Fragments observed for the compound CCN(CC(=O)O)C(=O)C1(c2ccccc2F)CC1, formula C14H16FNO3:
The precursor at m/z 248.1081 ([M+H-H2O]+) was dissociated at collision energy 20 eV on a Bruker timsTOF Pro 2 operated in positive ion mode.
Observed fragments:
DOMINANT [30-100%] at m/z 135.0610 [C9H8F+] 163.0561 [C10H8FO+].
INTERMEDIATE [5-30%] at m/z 220.1133 [C13H15FNO+].
MINOR [0-5%] at m/z 248.1106 [C14H15FNO2+].
